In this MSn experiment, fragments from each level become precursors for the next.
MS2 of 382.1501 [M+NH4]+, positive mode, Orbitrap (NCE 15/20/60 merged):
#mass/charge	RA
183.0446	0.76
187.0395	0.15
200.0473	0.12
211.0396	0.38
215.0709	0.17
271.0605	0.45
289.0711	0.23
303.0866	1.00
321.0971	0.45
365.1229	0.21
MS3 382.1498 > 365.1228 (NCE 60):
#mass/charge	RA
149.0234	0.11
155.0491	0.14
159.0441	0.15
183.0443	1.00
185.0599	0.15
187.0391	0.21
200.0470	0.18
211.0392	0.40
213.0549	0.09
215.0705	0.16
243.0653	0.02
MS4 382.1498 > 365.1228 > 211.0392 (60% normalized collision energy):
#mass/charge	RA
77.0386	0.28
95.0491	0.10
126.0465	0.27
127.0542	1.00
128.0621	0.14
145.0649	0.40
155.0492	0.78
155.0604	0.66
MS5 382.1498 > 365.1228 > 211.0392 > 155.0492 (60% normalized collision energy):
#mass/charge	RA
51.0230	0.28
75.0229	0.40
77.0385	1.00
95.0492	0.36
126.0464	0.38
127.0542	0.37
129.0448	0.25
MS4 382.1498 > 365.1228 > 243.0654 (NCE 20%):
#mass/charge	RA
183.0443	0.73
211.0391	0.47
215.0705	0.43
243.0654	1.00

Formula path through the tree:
C18H24NO8+ -(H3N)-> C18H21O8+ -(C5H14O5)-> C13H7O3+ -(C2O2)-> C11H7O+
C18H24NO8+ -(H3N)-> C18H21O8+ -(C4H10O4)-> C14H11O4+
formula: C18H20O8
smiles: COC(=O)CC1CC2(C(=O)c3c(O)cccc3C2(O)C(=O)OC)C(C)O1
